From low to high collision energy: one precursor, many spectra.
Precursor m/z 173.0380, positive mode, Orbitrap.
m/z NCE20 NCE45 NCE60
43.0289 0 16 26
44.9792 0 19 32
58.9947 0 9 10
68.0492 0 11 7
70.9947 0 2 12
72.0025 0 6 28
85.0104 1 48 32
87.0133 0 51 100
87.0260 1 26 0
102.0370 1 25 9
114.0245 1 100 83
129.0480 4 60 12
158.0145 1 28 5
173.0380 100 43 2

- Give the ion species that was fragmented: [M+H]+
- What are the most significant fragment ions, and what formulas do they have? 158.0145 C5H6N2O2S+; 129.0480 C5H9N2S+; 114.0245 C4H6N2S+
- Formula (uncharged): C6H8N2O2S
- SMILES: c1(N)nc(CC)c(C(=O)O)s1
